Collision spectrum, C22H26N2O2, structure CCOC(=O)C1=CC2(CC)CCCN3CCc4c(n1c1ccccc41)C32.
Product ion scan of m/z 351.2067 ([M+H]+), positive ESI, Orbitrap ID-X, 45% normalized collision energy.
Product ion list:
m/z: 280.133; 266.117; 294.149; 308.165; 236.143; 222.128; 351.207; 322.177; 279.186; 234.128; 279.126; 323.176; 282.149; 306.149; 250.158; 253.110
Abundance: 1.00; 0.71; 0.47; 0.25; 0.23; 0.17; 0.17; 0.14; 0.12; 0.11; 0.10; 0.10; 0.08; 0.08; 0.08; 0.08
